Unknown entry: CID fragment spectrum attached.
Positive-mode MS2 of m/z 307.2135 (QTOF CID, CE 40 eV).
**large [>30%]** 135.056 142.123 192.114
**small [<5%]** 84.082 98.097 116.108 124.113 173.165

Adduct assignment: [M+H]+
From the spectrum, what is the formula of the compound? C16H26N4O2
Functional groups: tertiary amine; urea; pyridine; morpholine
Q: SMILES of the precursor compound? Cc1cnccc1NC(=O)N(C)CCN1CC(C)OC(C)C1
